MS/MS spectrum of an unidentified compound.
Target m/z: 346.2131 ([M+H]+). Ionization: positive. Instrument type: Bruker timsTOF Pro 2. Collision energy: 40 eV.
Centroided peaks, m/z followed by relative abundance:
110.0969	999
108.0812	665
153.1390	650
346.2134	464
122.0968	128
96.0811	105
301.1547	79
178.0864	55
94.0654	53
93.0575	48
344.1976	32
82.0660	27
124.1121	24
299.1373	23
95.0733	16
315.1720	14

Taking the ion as [M+H]+, the neutral mass is 346.2131 - 1.0073 = 345.2058 Da.
Filtering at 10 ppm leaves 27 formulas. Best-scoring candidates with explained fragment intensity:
C12H27N9OS -0.3 ppm, 99%
C19H27N3O3 +1.7 ppm, 99%
C13H28N7O2P +4.7 ppm, 100%
Parsimony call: C19H27N3O3 (+1.7 ppm, RDBE 8) beats C13H28N7O2P, which covers the fragments equally but needs more heteroatom kinds.
Observed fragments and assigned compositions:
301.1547 C17H21N2O3+, loss of C2H7N
178.0864 C10H12NO2+, loss of C9H16N2O
153.1390 C9H17N2+, loss of C10H11NO3
122.0968 C8H12N+, loss of C11H16N2O3
110.0969 C7H12N+, loss of C12H16N2O3
108.0812 C7H10N+, loss of C12H18N2O3
96.0811 C6H10N+, loss of C13H18N2O3
The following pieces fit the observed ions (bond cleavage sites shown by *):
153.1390 *CN1CC2CCN(C)CC2C1
122.0968 *CC1CCN(C)CC1C*
96.0811 *C1CCN(C)CC1*
Everything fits C12CN(C)CCC1CN(CC(=O)Nc1ccc3c(c1)OCCCO3)C2, a C19H27N3O3 molecule.
